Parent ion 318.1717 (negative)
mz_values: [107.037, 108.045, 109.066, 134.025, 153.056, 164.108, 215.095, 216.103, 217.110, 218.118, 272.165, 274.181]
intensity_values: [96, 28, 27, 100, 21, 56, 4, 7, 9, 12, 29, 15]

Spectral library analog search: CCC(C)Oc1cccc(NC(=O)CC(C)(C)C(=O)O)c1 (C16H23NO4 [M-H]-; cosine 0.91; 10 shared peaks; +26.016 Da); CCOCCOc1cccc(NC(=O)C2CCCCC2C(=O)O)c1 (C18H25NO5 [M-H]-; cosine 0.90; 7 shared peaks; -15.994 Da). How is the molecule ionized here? [M-H]-. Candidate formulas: C18H25NO4 (+1.9 ppm), C16H27F2NOS (+2.6 ppm), C12H26N5O3P (+5.2 ppm); 20 CHNOPSFCl formulas within 10 ppm. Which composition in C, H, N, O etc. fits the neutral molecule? C18H25NO4. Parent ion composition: C18H24NO4-. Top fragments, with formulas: 274.181 C17H24NO2-, 272.165 C17H22NO2-, 164.108 C10H14NO-, 153.056 C8H9O3-, 134.025 C7H4NO2-, 109.066 C7H9O-, 108.045 C6H6NO-, 107.037 C6H5NO-. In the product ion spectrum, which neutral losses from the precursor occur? CO2 (carbon dioxide) to 274.181, CH2O2 (formic acid (or H2O + CO)) to 272.165. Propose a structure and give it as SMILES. CCC(C)Oc1cccc(NC(=O)C2CCCCC2C(=O)O)c1. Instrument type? Bruker timsTOF Pro 2. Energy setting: 40 eV. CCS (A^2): 186.2.
